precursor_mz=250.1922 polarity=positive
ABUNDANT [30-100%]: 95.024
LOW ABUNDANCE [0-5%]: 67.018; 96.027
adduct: [M+H]+
formula: C14H23N3O
groups: amide; pyrazole
name: N-(2,2-dimethylpent-4-en-1-yl)-1-(propan-2-yl)-1H-pyrazole-3-carboxamide
smiles: C=CCC(C)(C)CNC(=O)c1ccn(C(C)C)n1
instrument: Bruker timsTOF Pro 2
collision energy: 60 eV
ccs: 160.8
